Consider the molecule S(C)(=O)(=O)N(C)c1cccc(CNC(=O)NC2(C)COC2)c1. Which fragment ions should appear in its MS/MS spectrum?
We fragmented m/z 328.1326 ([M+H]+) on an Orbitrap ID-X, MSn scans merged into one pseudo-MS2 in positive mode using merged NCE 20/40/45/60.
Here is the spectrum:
mz_array: [51.023, 65.039, 78.046, 79.054, 80.049, 89.039, 90.046, 91.054, 93.070, 95.049, 118.065, 119.073, 120.081, 198.058, 218.129, 328.132]
intensity_array: [3, 20, 26, 6, 6, 8, 10, 28, 5, 7, 12, 16, 100, 26, 36, 32]
label: ["C4H3+", null, "C6H6+", "C6H7+", "C5H6N+", "C7H5+", "C7H6+", "C7H7+", "C7H9+", null, "C8H8N+", "C8H9N+", "C8H10N+", "C9H12NO2S+", "C12H16N3O+", "C14H22N3O4S+"]
